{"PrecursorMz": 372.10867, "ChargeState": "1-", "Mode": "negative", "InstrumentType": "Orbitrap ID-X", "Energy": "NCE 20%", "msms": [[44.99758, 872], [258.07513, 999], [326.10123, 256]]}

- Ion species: [M+HCOO]-
- Formulas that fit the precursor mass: C16H19F2NO2S (0.0 ppm), C10H18F5NO5 (-0.1 ppm), C18H17NO5 (-0.6 ppm), C14H13F4N5 (-0.7 ppm), C10H19ClFN5O4 (-1.5 ppm); 27 CHNOPSFCl formulas within 5 ppm
- Write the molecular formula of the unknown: C18H17NO5
- What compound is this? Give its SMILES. COc1ccc(C(=O)NCC(O)(c2ccoc2)c2ccco2)cc1
- Common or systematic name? N-[2-(furan-2-yl)-2-(furan-3-yl)-2-hydroxyethyl]-4-methoxybenzamide
